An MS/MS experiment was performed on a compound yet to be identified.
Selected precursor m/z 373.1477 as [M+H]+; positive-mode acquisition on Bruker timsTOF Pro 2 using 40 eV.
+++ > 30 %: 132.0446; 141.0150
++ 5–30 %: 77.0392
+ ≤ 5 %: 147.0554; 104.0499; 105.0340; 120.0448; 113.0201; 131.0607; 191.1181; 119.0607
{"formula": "C19H18F2N4O2", "smiles": "CC(C)NC(=O)c1ccccc1NCc1noc(-c2ccc(F)cc2F)n1"}
